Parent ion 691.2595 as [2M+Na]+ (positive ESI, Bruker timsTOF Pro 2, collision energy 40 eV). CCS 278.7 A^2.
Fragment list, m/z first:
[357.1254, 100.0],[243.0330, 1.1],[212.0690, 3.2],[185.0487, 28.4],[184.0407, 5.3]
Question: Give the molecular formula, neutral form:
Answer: C17H22N2O3S
Question: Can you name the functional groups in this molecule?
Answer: amide, benzene ring
Question: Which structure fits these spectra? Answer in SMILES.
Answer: Cc1ccc(-c2nc(CS(=O)CC(=O)NCC(C)C)co2)cc1
Question: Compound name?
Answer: 2-{[2-(4-methylphenyl)-1,3-oxazol-4-yl]methanesulfinyl}-N-(2-methylpropyl)acetamide
